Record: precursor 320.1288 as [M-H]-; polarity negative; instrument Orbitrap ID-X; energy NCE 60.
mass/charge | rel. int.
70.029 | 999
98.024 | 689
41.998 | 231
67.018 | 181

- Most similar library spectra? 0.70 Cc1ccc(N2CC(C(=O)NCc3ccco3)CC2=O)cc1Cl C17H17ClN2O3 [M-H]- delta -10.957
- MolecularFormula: C20H19NO3
- Write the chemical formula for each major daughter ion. 70.029 C3H4NO-, 67.018 C4H3O-, 41.998 CNO-
- Enter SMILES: CC(O)(CNC(=O)c1ccc(-c2ccccc2)cc1)c1ccco1
